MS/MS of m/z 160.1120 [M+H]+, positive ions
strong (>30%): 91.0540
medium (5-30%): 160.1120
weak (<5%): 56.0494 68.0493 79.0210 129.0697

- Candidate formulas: C11H13N (-0.5 ppm)
- Which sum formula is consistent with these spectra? C11H13N
- Which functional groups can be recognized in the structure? tertiary amine; benzene ring; alkyne
- Compound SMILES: c1ccccc1CN(C)CC#C
- Compound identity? pargyline
- Instrument: Orbitrap ID-X
- Which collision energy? NCE 20
